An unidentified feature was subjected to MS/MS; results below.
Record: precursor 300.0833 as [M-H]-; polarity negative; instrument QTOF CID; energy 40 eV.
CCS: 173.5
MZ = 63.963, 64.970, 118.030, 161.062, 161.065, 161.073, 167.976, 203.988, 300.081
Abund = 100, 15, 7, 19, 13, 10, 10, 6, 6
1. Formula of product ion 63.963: O2S-
2. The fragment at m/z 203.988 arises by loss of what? C7H12
3. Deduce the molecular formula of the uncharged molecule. C14H20ClNO2S
4. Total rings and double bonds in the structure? 5
5. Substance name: N-[(2-chlorophenyl)methyl]-1-cyclohexylmethanesulfonamide
6. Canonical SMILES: C1CCCC(CS(=O)(=O)NCc2ccccc2Cl)C1
